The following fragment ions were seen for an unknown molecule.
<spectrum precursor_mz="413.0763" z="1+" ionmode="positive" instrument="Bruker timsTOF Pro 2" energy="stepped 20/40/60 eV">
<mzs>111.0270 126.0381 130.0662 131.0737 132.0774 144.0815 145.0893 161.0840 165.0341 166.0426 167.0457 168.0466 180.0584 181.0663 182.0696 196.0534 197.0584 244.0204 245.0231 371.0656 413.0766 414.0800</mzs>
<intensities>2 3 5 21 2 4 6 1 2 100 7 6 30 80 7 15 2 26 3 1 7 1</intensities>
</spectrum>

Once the [M+H]+ adduct is accounted for, M = 413.0763 - 1.0073 = 412.0690 Da.
formula_candidates=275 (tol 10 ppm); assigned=C18H21ClN2O3S2; error=+2.0 ppm; rdbe=9
My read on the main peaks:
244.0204 C10H11ClNO2S+, loss of C8H11NOS
180.0584 C10H11ClN+, loss of C8H11NO3S2
168.0466 C8H10NOS+, loss of C10H12ClNO2S
166.0426 C9H9ClN+, loss of C9H13NO3S2
131.0737 C9H9N+, loss of C9H13ClNO3S2
Structural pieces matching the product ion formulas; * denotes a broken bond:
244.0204 *S(=O)(=O)N1CC(C)(C)c2c(Cl)cccc21
180.0584 *N1CC(C)(C)c2c(Cl)cccc21
168.0466 *c1ccc(CCNC(C)=O)s1
The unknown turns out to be N-(2-{5-[(4-chloro-3,3-dimethyl-2,3-dihydro-1H-indol-1-yl)sulfonyl]thiophen-2-yl}ethyl)acetamide; its formula is C18H21ClN2O3S2 and its SMILES is c1ccc2c(c1Cl)C(C)(C)CN2S(=O)(=O)c1ccc(CCNC(C)=O)s1.
